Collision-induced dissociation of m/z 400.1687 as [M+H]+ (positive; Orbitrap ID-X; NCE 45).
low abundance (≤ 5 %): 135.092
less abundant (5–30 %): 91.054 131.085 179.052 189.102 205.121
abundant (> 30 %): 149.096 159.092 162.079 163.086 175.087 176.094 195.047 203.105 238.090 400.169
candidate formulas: C21H25N3O3S (-0.6 ppm), C10H25ClF3N7O4 (+1.4 ppm), C17H28ClF2NO5 (-2.5 ppm), C22H26NO4P (+3.7 ppm), C18H32ClF2NS2 (-4.6 ppm); 56 CHNOPSFCl formulas within 5 ppm
formula: C21H25N3O3S
fragments: 195.047 C10H11O2S+; 175.087 C10H11N2O+; 163.086 C9H11N2O+; 162.079 C9H10N2O+; 159.092 C10H11N2+
rdbe: 11
groups: sulfonamide, benzene ring, furan, pyrazole
smiles: Cc1nn(CCNS(=O)(=O)c2ccc3c(c2)CCCC3)c(C)c1-c1ccco1
